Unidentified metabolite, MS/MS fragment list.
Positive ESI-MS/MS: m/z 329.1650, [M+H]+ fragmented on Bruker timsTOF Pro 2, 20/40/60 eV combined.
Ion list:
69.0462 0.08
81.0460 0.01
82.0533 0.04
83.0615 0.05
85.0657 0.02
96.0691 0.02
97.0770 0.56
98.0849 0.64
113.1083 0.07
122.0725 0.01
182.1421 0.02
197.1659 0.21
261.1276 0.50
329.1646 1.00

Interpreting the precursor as [M+H]+ gives M = 329.1650 - 1.0073, i.e. 328.1577 Da.
With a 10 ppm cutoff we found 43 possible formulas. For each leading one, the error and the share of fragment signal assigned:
C22H20N2O +0.5 ppm, 100%
C14H24N4O3S +2.5 ppm, 100%
C15H17FN8 +5.2 ppm, 100%
Fragment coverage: C14H24N4O3S equals C22H20N2O. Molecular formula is C14H24N4O3S (+2.5 ppm, RDBE 5).
The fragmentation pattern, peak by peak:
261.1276 C11H21N2O3S+, loss of C3H4N2
98.0849 C5H10N2+, loss of C9H15N2O3S
97.0770 C5H9N2+, loss of C9H16N2O3S
83.0615 C4H7N2+, loss of C10H18N2O3S
82.0533 C4H6N2+, loss of C10H19N2O3S
69.0462 C3H5N2+, loss of C11H20N2O3S
The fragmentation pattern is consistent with CN1CCN(S(=O)(=O)CC2CCCCO2)CC1c1ncc[nH]1, formula C14H24N4O3S.
